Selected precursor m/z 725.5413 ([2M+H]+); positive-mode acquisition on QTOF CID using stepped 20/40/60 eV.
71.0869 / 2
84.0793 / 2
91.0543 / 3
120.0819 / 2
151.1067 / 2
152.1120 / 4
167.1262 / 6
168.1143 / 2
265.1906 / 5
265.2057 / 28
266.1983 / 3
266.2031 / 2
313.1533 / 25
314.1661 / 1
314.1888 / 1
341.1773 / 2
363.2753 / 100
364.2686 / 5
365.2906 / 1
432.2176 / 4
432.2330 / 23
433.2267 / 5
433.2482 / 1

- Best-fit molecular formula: C20H34N4O2
- In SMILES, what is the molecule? Cn1cc(C2CN(C(=O)CC(C)(C)C)CC2NC(=O)CC(C)(C)C)cn1
